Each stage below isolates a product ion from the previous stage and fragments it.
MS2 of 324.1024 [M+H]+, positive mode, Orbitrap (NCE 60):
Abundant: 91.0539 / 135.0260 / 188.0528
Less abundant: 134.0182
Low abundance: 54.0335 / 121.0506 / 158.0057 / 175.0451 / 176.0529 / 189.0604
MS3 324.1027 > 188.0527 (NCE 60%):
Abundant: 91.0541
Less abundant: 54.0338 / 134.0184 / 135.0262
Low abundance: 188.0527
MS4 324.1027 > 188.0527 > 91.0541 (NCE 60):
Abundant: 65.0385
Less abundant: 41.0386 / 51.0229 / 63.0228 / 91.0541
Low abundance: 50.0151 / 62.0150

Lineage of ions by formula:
C15H14N7S+ -(C4H4N6)-> C11H10NS+
Based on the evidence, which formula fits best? C15H13N7S
Assigned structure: c1cccc(-c2csc(CCNc3ccc4nnnn4n3)n2)c1
So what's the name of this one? N-[2-(4-phenyl-1,3-thiazol-2-yl)ethyl]tetraazolo[1,5-b]pyridazin-6-amine
